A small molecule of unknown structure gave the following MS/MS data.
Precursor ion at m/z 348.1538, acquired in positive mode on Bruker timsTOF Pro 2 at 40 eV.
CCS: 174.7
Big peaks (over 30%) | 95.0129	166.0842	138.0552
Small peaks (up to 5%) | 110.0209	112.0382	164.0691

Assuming [M+H]+, subtracting the adduct gives 348.1538 - 1.0073 = 347.1465 Da for the neutral.
Of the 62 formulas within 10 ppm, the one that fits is C15H20F3N3O3 (+2.4 ppm, RDBE 6).
Explaining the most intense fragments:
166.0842 C7H11F3N+, loss of C8H10N2O3
138.0552 C7H8NO2+, loss of C8H13F3N2O
95.0129 C5H3O2+, loss of C10H18F3N3O
Identified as CC(NC(=O)c1ccoc1)C(=O)NC1CCCN(CC(F)(F)F)C1 (molecular formula C15H20F3N3O3).
